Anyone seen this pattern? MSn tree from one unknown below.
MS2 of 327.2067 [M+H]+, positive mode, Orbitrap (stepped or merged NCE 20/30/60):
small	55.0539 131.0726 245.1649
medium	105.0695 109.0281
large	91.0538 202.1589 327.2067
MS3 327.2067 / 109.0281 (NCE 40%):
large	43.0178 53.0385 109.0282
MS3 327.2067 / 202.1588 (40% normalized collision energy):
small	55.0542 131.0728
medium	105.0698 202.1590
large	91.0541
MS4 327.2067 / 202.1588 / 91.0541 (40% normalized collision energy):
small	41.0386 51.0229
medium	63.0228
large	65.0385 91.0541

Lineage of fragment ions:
C20H27N2O2+, minus C14H22N2 gives C6H5O2+
C20H27N2O2+, minus C6H7NO2 gives C14H20N+, minus C7H13N gives C7H7+
Q: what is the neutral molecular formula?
C20H26N2O2
Give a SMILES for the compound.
c1cc(C(C)=NNC(=O)c2ccoc2C)ccc1CCCCCC
